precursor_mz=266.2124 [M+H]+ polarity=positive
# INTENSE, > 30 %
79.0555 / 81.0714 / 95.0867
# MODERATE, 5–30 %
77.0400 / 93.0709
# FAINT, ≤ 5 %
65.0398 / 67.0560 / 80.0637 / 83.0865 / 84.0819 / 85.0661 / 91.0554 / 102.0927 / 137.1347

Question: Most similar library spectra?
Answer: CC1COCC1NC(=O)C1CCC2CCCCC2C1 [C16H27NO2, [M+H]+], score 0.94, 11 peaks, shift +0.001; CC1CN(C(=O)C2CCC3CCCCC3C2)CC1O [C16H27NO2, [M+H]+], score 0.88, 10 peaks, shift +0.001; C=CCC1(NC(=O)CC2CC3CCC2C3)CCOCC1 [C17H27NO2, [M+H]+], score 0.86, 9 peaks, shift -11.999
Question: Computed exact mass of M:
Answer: 265.2042
Question: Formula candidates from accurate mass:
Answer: C13H28FNO3 (-0.7 ppm), C9H27N7S (+1.0 ppm), C16H27NO2 (+3.6 ppm), C9H24FN7O (+9.4 ppm); 5 CHNOPSFCl formulas within 10 ppm
Question: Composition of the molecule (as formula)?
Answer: C16H27NO2
Question: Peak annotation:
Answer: 95.0867 C7H11+, 93.0709 C7H9+, 81.0714 C6H9+, 79.0555 C6H7+, 67.0560 C5H7+
Question: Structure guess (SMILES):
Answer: O=C(NC1CCCOC1)C1CCC2CCCCC2C1
Question: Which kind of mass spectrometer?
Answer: Bruker timsTOF Pro 2
Question: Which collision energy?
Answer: 60 eV
Question: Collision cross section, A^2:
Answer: 168.5
